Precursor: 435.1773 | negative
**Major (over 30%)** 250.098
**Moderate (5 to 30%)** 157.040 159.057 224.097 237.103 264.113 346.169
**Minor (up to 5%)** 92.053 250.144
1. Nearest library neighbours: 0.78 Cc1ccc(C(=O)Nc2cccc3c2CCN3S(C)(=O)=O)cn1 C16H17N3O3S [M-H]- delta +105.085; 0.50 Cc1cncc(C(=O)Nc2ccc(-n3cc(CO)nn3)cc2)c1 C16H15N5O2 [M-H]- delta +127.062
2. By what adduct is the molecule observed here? [M+HCOO]-
3. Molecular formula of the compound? C21H22N6O2
4. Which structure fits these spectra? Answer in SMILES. c12ccc(NC(=O)c3ccc(NCc4nccn4C)cc3)cc1N(C(N)=O)CC2
5. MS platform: Bruker timsTOF Pro 2
6. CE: 60 eV
7. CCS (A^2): 290.3
